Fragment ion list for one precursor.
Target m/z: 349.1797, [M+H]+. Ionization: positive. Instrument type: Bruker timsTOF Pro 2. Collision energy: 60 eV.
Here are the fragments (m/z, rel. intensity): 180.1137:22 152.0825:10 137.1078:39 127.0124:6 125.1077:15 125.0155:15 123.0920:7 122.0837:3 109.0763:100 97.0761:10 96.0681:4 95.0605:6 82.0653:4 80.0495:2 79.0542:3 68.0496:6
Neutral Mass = 348.1717
Fragments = 180.1137 C9H14N3O+, 137.1078 C8H13N2+, 125.1077 C7H13N2+, 125.0155 C7H6Cl+, 109.0763 C6H9N2+
Formula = C18H25ClN4O
Rdbe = 8
Smiles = CCN(Cc1cccc(Cl)c1)C(=O)NCc1c(C)nn(CC)c1C
